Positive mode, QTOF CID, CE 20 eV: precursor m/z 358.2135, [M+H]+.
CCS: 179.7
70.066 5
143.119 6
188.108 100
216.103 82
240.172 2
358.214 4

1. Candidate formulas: C17H34ClF2NS (-1.8 ppm), C20H27N3O3 (+2.7 ppm), C14H32FN3O4S (-9.9 ppm); 41 CHNOPSFCl formulas within 10 ppm
2. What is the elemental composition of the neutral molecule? C20H27N3O3
3. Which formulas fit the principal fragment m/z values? 216.103 C13H14NO2+, 188.108 C12H14NO+, 143.119 C7H15N2O+, 70.066 C4H8N+
4. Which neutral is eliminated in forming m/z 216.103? C7H14N2O
5. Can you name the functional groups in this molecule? amide; benzene ring; piperidine; pyrrolidine
6. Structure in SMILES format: NC(=O)CC1CCN(C(=O)C2CCCN2C(=O)Cc2ccccc2)CC1
7. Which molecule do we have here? 2-{1-[1-(2-phenylacetyl)pyrrolidine-2-carbonyl]piperidin-4-yl}acetamide
